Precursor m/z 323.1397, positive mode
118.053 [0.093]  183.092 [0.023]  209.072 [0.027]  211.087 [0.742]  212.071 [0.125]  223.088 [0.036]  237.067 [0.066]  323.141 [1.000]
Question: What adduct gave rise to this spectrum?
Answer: [M+H]+
Question: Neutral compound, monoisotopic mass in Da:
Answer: 322.1317
Question: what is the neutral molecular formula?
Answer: C19H18N2O3
Question: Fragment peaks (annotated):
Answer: 237.067 C14H9N2O2+, 223.088 C14H11N2O+, 211.087 C13H11N2O+
Question: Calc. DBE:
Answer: 12
Question: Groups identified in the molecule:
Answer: amide; benzene ring
Question: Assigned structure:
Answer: O=C(Nc1ccc(-c2nc3ccccc3o2)cc1)C1CCCOC1
Question: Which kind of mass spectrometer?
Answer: Bruker timsTOF Pro 2
Question: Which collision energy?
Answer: stepped 20/40/60 eV
Question: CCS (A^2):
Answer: 182.4
